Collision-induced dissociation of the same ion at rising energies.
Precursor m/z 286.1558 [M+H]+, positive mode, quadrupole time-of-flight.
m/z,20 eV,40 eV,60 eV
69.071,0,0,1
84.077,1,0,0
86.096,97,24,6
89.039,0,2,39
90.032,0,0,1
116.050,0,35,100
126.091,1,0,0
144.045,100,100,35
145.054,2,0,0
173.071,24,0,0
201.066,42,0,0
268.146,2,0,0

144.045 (C9H6NO+) dominates at low energy and 116.050 (C8H6N+) at high energy.
Q: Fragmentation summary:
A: 201.066 C11H9N2O2+, 173.071 C10H9N2O+, 144.045 C9H6NO+, 116.050 C8H6N+, 86.096 C5H12N+
Q: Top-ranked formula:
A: C16H19N3O2
Q: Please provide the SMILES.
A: O=C(NCC(=O)N1CCCCC1)c1cc2ccccn2c1
